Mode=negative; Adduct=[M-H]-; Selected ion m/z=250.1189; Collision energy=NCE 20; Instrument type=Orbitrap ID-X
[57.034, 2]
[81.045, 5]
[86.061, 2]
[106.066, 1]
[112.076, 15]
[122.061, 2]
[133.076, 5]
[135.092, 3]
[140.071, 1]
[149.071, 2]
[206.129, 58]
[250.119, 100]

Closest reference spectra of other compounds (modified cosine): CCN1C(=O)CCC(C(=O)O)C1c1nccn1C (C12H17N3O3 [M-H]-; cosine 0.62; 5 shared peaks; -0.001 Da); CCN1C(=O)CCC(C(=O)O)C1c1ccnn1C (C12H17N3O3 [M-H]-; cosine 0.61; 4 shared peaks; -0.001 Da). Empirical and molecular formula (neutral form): C12H17N3O3. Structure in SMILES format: C1CC(C(=O)O)C(c2cnn(C)c2)N(CC)C1=O.
